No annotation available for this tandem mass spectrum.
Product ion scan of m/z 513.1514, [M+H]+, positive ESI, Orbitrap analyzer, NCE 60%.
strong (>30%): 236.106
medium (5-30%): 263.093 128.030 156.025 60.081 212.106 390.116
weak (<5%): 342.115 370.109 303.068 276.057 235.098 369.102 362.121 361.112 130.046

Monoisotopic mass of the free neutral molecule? 512.1442. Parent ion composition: C24H23F2N6O3S+. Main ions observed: 263.093 C15H11N4O+; 156.025 C7H4F2NO+; 128.030 C6H4F2N+. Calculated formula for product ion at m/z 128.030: C6H4F2N+. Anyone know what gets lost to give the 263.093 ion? C9H12F2N2O2S. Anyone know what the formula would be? C24H22F2N6O3S. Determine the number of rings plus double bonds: 16. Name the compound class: Organic oxygen compounds > Organooxygen compounds > Carbonyl compounds. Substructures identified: ketone; aniline nitrogen; sulfonamide; benzene ring; pyridine; pyrimidine; aryl fluoride. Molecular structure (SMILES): CCN(C)S(=O)(=O)Nc1ccc(F)c(C(=O)c2c[nH]c3ncc(-c4cnc(C5CC5)nc4)cc23)c1F.
